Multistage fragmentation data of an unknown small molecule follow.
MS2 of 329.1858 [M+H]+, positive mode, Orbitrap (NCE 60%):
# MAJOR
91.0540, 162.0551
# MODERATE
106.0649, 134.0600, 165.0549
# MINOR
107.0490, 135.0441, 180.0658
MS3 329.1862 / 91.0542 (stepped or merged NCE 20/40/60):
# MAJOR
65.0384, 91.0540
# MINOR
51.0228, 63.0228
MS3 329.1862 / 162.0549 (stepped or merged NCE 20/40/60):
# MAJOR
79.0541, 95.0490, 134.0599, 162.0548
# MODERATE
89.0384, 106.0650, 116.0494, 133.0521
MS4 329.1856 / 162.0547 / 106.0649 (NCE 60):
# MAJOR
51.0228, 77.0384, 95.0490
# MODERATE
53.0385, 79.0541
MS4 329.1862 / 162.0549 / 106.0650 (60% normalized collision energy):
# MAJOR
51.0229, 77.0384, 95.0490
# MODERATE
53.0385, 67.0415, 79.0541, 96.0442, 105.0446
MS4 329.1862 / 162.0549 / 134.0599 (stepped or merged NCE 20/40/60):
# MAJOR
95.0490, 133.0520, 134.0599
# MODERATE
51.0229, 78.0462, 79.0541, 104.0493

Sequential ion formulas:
C19H25N2O3+, minus C12H18N2O3 gives C7H7+
C19H25N2O3+, minus C10H17NO gives C9H8NO2+, minus C2O2 gives C7H8N+
C19H25N2O3+, minus C10H17NO gives C9H8NO2+, minus C2O2 gives C7H8N+
C19H25N2O3+, minus C10H17NO gives C9H8NO2+, minus CO gives C8H8NO+
{"formula": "C19H24N2O3", "smiles": "CC(CCc1ccccc1)NCC(O)c1ccc(O)c(C(N)=O)c1", "name": "labetalol"}
